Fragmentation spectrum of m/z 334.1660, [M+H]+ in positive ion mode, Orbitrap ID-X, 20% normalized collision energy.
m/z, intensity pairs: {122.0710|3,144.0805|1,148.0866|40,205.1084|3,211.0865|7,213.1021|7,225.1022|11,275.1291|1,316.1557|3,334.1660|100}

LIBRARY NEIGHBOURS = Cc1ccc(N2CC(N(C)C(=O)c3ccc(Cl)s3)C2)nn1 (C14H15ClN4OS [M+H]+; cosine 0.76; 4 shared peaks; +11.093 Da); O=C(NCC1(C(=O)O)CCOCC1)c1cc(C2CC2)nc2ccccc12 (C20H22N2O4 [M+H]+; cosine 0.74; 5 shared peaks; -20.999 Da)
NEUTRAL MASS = 333.1590
FORMULA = C19H19N5O
FRAGMENTS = 225.1022 C14H13N2O+; 211.0865 C13H11N2O+; 148.0866 C8H10N3+
GROUPS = amide; benzene ring; pyridine
SMILES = Cc1ccc(N2CC(N(C)C(=O)c3nccc4ccccc34)C2)nn1
